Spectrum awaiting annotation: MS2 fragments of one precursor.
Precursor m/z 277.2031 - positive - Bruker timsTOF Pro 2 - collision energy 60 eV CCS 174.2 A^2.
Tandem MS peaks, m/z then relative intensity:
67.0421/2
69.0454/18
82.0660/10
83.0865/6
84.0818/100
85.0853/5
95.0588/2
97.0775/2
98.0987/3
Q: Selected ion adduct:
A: [M+H]+
Q: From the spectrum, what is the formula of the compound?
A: C15H24N4O
Q: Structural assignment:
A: O=C(NC1CCCCC1)N1CCC(n2ccnc2)CC1
